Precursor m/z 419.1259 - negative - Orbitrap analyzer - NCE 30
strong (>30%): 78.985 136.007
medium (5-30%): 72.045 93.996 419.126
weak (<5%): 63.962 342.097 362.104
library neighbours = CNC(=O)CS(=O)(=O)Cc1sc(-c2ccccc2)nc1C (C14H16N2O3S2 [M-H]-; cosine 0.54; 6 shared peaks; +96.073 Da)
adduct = [M-H]-
formula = C18H23F3N2O4S
groups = amide, sulfone, benzene ring, piperidine, trifluoromethyl
smiles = CNC(=O)CS(=O)(=O)C1CCN(C(=O)CCc2ccc(C(F)(F)F)cc2)CC1
